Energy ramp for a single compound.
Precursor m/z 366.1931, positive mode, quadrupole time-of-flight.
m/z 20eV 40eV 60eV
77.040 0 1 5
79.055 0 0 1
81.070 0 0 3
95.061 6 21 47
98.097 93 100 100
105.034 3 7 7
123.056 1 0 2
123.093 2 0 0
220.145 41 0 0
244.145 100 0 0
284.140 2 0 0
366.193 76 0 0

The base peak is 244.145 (C14H18N3O+) when the collision energy is low and 98.097 (C6H12N+) when it is high.
Adduct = [M+H]+
Fragments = 244.145 C14H18N3O+; 220.145 C12H18N3O+; 98.097 C6H12N+; 95.061 C5H7N2+
Formula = C20H23N5O2
Smiles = Cn1cc(CC(=O)N2CCCCCC2c2noc(-c3ccccc3)n2)cn1
